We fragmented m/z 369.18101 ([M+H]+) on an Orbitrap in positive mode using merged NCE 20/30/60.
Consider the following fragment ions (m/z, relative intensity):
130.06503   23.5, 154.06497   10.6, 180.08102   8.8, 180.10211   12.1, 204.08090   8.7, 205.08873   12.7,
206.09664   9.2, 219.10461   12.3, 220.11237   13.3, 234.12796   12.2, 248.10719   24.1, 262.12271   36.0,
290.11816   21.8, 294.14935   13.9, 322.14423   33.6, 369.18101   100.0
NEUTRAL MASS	368.1736
PRECURSOR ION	C21H25N2O4+
FORMULA	C21H24N2O4
RDBE	11
GROUPS	ester; ketone; methoxy; benzene ring; indole
SMILES	CC=C1C[N+](C)([O-])C2Cc3c([nH]c4ccccc34)C(=O)CC1C2C(=O)OC
